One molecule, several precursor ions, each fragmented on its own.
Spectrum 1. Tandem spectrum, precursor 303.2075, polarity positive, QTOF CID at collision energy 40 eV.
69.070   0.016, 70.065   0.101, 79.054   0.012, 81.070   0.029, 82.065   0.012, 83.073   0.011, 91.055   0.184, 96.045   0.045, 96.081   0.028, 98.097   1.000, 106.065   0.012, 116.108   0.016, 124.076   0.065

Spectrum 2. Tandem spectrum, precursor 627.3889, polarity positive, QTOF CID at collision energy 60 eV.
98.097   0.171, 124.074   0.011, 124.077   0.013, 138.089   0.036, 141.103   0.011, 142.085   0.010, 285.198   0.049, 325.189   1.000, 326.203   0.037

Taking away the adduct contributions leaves 302.2002 from 303.2075 as [M+H]+, 302.1998 from 627.3889 as [2M+Na]+.
1. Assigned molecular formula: C18H26N2O2
2. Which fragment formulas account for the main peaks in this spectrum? from the [M+H]+ precursor, 124.076 C7H10NO+; 98.097 C6H12N+; 96.045 C5H6NO+; 91.055 C7H7+; 70.065 C4H8N+
3. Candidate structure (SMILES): CC1(O)CCCN(C(=O)NCC2(c3ccccc3)CCC2)C1
